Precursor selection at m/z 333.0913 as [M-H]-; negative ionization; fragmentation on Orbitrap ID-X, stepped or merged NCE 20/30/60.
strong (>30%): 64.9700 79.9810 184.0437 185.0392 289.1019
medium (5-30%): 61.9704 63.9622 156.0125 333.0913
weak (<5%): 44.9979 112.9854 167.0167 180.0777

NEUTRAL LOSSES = CO2 (carbon dioxide) to 289.1019
FORMULA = C16H18N2O4S
RDBE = 9
SMILES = CCc1ccc(S(=O)(=O)NC(C)c2cccnc2)cc1C(=O)O
